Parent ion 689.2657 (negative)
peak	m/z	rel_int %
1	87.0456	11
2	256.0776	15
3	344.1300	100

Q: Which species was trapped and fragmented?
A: [2M-H]-
Q: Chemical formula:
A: C14H23N3O5S
Q: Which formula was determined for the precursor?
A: C28H45N6O10S2-
Q: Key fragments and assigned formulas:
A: 87.0456 C4H7O2-
Q: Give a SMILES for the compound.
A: Cc1cnn(C)c1S(=O)(=O)N1CCC(O)(C(C)(C)C(=O)O)CC1
Q: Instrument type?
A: Bruker timsTOF Pro 2
Q: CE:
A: 20/40/60 eV combined
Q: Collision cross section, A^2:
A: 253.7
